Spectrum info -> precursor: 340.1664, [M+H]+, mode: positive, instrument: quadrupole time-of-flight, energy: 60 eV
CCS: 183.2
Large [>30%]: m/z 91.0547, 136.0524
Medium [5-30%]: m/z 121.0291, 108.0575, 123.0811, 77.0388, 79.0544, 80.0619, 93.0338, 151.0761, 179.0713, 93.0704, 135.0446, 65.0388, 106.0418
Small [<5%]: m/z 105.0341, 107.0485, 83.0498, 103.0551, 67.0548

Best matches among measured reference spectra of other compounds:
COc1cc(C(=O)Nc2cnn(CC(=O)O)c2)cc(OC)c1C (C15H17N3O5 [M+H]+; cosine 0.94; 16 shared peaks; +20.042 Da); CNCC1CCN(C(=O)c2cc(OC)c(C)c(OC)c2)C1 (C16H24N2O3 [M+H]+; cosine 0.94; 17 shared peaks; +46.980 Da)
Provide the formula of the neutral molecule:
C19H21N3O3
Any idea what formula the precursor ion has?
C19H22N3O3+
What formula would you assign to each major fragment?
179.0713 C10H11O3+, 151.0761 C9H11O2+, 135.0446 C8H7O2+, 123.0811 C8H11O+, 105.0341 C7H5O+, 93.0704 C7H9+, 91.0547 C7H7+, 77.0388 C6H5+
Key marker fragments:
135.0446 = methylenedioxybenzyl or methoxybenzoyl, 105.0341 = benzoyl, 77.0388 = phenyl
Any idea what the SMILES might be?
C(c1ccccn1)N(CCC#N)C(=O)c1cc(OC)c(C)c(OC)c1
What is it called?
N-(2-cyanoethyl)-3,5-dimethoxy-4-methyl-N-[(pyridin-2-yl)methyl]benzamide
